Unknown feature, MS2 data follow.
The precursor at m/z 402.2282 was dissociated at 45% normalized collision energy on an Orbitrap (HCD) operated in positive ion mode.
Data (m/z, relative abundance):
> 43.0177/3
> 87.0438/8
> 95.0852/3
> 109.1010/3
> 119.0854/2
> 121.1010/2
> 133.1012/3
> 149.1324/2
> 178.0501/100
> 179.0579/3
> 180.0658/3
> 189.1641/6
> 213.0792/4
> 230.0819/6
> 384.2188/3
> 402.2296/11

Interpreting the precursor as [M+H]+ gives M = 402.2282 - 1.0073, i.e. 401.2209 Da.
A 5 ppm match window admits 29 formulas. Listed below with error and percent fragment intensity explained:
C16H31N7O3S 0.0 ppm, 100%
C23H31NO5 +1.7 ppm, 100%
C21H33F2NO2S +2.3 ppm, 98%
Coverage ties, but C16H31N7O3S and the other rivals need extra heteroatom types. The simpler C23H31NO5 is right (+1.7 ppm; RDBE 9).
Fragment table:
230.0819 C13H12NO3+, loss of C10H20O2
213.0792 C13H11NO2+, loss of C10H21O3
189.1641 C14H21+, loss of C9H11NO5
178.0501 C9H8NO3+, loss of C14H24O2
87.0438 C4H7O2+, loss of C19H25NO3
To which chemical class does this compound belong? Isoindolines
Annotated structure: Chartarlactam J (C23H31NO5), CC1CCC2C(C)(C)C(O)C(O)CC2(C)C12Cc1c(O)cc3c(c1O2)CNC3=O
